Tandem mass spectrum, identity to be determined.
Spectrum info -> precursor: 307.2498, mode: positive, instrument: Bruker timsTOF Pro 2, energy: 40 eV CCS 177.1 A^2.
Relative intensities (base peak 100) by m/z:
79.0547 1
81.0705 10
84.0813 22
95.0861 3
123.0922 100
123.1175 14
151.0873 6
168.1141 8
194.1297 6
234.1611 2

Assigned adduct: [M+H]+. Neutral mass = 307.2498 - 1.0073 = 306.2425 Da.
With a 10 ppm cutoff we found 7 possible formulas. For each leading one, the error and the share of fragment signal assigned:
C17H30N4O +1.8 ppm, 100%
C14H31FN4O2 -1.9 ppm, 13%
C10H27FN10 +6.9 ppm, 28%
Second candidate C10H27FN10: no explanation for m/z 168.1141. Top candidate C17H30N4O: C8H14N3O+.
Formula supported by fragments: C17H30N4O, +1.8 ppm, RDBE 5.
Reading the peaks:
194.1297 C10H16N3O+, loss of C7H15N
168.1141 C8H14N3O+, loss of C9H17N
151.0873 C8H11N2O+, loss of C9H20N2
123.1175 C9H15+, loss of C8H16N4O
123.0922 C7H11N2+, loss of C10H20N2O
84.0813 C5H10N+, loss of C12H21N3O; tetrahydropyridinium (piperidine type)
81.0705 C6H9+, loss of C11H22N4O
Structural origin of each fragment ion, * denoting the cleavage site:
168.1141 *NC(=O)C(C)c1c(C)n[nH]c1C
151.0873 *C(=O)C(C)c1c(C)n[nH]c1C
123.0922 *C(C)c1c(C)n[nH]c1C
Result: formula C17H30N4O, SMILES Cc1n[nH]c(C)c1C(C)C(=O)NC1CC(C)(C)NC(C)(C)C1
